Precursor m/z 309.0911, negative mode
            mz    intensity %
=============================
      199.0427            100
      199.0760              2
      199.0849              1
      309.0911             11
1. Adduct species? [M-H]-
2. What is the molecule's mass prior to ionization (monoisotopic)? 310.0987
3. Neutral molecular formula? C14H18N2O4S
4. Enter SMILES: COc1c(C)cc(C)cc1S(=O)(=O)Nc1c(C)noc1C
5. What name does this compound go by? N-(3,5-dimethyl-1,2-oxazol-4-yl)-2-methoxy-3,5-dimethylbenzene-1-sulfonamide
6. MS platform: Orbitrap ID-X
7. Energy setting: NCE 15%
